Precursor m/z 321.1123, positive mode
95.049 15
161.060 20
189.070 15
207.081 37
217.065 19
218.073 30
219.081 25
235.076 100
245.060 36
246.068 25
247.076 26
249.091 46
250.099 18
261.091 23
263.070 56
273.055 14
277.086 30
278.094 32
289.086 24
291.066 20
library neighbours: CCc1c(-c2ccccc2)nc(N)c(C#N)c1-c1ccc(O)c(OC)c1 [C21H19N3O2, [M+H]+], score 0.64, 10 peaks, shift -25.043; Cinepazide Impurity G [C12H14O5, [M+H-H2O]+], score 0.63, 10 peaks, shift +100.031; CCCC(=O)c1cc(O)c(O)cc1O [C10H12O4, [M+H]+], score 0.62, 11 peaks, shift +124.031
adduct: [M+H-H2O]+
candidate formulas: C10H22ClF3N4OS (+0.3 ppm), C20H18O5 (+0.5 ppm), C13H23F5S2 (-1.6 ppm), C8H18F4N6O2S (+2.3 ppm), C13H15F5N4O (-3.0 ppm); 38 CHNOPSFCl formulas within 5 ppm
formula: C20H18O5
precursor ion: C20H17O4+
class: Organoheterocyclic compounds / Benzofurans
smiles: COc1ccc2oc(C(O)c3c(C)oc4ccc(OC)cc34)cc2c1
name: (5-methoxy-1-benzofuran-2-yl)(5-methoxy-2-methyl-1-benzofuran-3-yl)methanol
instrument: Orbitrap ID-X
collision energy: 60% (normalized)
